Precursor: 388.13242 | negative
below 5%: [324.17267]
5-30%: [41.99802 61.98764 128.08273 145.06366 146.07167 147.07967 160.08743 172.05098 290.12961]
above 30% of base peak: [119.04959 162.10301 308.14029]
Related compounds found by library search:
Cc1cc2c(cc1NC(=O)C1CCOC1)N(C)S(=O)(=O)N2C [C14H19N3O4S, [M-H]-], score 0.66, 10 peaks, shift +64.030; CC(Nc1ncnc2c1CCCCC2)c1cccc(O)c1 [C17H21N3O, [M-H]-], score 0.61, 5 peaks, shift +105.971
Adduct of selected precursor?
[M-H]-
Which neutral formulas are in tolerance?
C20H24FN3S2 (+0.3 ppm), C21H24ClNO4 (+0.8 ppm), C15H16F5N7 (+2.5 ppm), C19H23N3O4S (-3.2 ppm); 56 CHNOPSFCl formulas within 5 ppm
Formula:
C19H23N3O4S
Assign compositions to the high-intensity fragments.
308.14029 C18H18N3O2-, 290.12961 C18H16N3O-, 162.10301 C9H12N3-, 160.08743 C9H10N3-, 119.04959 C8H7O-
Marker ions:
41.99802 = cyanate
Write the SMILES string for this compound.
COc1ccc(CCC(=O)Nc2cc3c(cc2C)N(C)S(=O)(=O)N3C)cc1
Which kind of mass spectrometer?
Orbitrap ID-X
Which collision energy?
NCE 60%
